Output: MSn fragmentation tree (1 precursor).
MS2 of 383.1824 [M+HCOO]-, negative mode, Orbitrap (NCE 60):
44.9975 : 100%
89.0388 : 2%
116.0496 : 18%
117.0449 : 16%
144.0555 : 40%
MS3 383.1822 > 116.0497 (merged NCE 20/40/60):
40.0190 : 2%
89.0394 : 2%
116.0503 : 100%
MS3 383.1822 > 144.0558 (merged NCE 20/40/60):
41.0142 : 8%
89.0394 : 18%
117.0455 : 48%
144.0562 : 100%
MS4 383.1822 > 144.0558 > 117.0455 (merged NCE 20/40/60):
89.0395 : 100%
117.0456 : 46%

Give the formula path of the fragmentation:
C19H23N6O3- -(C11H17N3O3)-> C8H6N3- -(CHN)-> C7H5N2-
What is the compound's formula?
C18H22N6O
What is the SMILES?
Cc1c(C(=O)NCCn2cc(-c3ccccc3)nn2)cnn1C(C)C
